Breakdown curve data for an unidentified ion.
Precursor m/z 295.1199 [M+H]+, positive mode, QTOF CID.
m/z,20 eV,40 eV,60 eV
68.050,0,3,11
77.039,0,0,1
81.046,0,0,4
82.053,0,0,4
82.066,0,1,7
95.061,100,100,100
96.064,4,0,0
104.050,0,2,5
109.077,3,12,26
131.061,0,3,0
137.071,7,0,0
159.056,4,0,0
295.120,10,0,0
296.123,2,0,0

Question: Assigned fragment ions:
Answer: 109.077 C6H9N2+; 95.061 C5H7N2+
Question: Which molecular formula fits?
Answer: C16H14N4O2
Question: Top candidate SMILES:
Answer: c1(CCc2cnn(C)c2)nc(-c2cc3ccccc3o2)no1
